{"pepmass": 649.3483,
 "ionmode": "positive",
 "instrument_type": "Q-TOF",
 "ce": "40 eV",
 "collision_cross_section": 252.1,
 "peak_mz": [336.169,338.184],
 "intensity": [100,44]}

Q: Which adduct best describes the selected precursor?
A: [2M+Na]+
Q: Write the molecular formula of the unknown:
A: C18H23N3O2
